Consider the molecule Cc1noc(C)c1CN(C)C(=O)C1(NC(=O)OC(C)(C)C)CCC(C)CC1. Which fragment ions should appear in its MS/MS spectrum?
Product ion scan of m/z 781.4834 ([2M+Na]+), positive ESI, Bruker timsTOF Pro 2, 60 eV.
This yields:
DOMINANT, 30-100%: 302.185 [C15H25N3NaO2+]
INTERMEDIATE, 5-30%: 402.236 [C20H33N3NaO4+] 163.084 [C7H12N2NaO+] 206.079 [C9H13NNaO3+]
MINOR, 0-5%: 110.061 [C6H8NO+] 171.150 [C9H19N2O+]
